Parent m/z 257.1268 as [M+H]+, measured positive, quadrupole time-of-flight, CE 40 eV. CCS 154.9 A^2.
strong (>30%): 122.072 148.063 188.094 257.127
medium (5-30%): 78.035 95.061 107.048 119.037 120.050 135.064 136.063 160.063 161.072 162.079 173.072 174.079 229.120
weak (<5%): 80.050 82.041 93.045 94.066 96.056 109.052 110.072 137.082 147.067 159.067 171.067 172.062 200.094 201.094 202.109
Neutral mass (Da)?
256.1185
Precursor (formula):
C11H13N8+
Major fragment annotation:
188.094 C9H10N5+; 148.063 C6H6N5+; 122.072 C6H8N3+
m/z 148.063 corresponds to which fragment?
C6H6N5+
Mass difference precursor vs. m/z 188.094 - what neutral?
C2H3N3
Give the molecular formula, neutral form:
C11H12N8
Unsaturation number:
10
Which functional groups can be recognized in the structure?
aniline nitrogen; pyrrolidine; pyrazole; pyrimidine
Please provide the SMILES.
c1(N2CCCC2c2ncn[nH]2)ncnc2[nH]ncc12
Name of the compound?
5-[(2S)-1-{1H-pyrazolo[3,4-d]pyrimidin-4-yl}pyrrolidin-2-yl]-1H-1,2,4-triazole
